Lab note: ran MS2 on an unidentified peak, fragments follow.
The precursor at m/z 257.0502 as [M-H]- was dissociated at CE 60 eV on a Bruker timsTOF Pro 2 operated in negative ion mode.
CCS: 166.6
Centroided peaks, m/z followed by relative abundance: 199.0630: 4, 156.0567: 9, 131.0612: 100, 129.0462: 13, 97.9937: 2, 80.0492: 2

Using [M-H]-, the arithmetic 257.0502 + 1.0073 gives 258.0575 Da for M.
Mass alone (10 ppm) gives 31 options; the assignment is C12H10N4OS, error -0.2 ppm, RDBE 10.
Fragment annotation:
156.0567 C9H6N3-, loss of C3H3NOS
131.0612 C8H7N2-, loss of C4H2N2OS
129.0462 C8H5N2-, loss of C4H4N2OS
Product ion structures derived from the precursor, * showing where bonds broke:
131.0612 *c1c(C)nc2ccccn12
129.0462 *c1c(C)nc2ccccn12
Final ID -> Cc1nc2ccccn2c1C(=O)Nc1nccs1 | C12H10N4OS
